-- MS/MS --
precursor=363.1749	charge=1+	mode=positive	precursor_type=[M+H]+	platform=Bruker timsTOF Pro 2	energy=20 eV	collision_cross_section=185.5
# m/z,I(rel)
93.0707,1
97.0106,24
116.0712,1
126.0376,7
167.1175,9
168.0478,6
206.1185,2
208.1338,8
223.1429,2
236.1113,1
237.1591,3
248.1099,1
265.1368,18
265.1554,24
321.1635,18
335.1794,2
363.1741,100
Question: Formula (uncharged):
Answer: C19H26N2O3S
Question: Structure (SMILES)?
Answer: CC(=O)N(Cc1ccsc1)C1CC12CCN(C(=O)C1CCCO1)CC2
Question: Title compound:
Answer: N-[6-(oxolane-2-carbonyl)-6-azaspiro[2.5]octan-1-yl]-N-[(thiophen-3-yl)methyl]acetamide
